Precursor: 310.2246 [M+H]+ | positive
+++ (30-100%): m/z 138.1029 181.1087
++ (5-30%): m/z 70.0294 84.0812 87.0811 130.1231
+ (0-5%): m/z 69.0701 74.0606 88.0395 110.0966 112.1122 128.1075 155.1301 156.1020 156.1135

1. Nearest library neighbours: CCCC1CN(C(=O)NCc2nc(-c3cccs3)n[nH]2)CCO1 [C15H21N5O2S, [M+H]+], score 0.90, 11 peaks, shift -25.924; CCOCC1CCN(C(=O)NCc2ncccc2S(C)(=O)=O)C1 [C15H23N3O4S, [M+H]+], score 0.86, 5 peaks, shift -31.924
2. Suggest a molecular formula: C15H27N5O2
3. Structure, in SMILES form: CC(C)(C)c1nc(CNC(=O)N2CCOC(C)(CC)C2)n[nH]1
4. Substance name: N-[(5-tert-butyl-1H-1,2,4-triazol-3-yl)methyl]-2-ethyl-2-methylmorpholine-4-carboxamide
5. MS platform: Bruker timsTOF Pro 2
6. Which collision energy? 40 eV
